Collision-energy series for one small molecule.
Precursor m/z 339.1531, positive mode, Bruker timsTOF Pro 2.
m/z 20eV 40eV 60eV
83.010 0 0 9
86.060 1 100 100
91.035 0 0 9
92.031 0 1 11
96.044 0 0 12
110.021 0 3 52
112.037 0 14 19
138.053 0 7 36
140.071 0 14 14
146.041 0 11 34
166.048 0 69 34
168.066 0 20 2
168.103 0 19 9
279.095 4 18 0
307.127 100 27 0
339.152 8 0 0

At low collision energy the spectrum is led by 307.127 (C13H18F3N2O3+); at high energy, 86.060 (C4H8NO+) takes over.
Adduct	[M+H]+
Fragments	307.127 C13H18F3N2O3+, 279.095 C11H14F3N2O3+, 168.066 C8H10NO3+, 166.048 C6H7F3NO+, 146.041 C6H6F2NO+, 140.071 C7H10NO2+, 138.053 C5H7F3N+, 112.037 C3H5F3N+
Formula	C14H21F3N2O4
Smiles	COCCC1COCCN1C(=O)C1CC(=O)N(CC(F)(F)F)C1
